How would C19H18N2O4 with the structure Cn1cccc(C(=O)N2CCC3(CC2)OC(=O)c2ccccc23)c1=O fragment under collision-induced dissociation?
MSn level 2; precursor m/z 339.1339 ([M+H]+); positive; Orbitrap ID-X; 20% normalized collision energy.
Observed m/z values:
mz: 136.0392,153.0657,154.0496,165.0657,169.0647,321.1229,339.1331
Intensity: 25,86,100,81,28,7,94
ion: C7H6NO2+,C7H9N2O2+,C7H8NO3+,C8H9N2O2+,C12H9O+,C19H17N2O3+,C19H19N2O4+
